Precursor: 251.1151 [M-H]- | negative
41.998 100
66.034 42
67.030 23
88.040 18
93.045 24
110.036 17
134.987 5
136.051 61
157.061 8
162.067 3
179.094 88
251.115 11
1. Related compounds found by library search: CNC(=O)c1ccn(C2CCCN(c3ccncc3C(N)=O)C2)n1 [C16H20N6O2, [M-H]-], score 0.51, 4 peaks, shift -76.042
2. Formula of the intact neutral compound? C11H16N4O3
3. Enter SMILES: C(=O)(COC)N1CCN(C(=O)c2ccn[nH]2)CC1
4. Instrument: Orbitrap ID-X
5. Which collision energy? NCE 30%
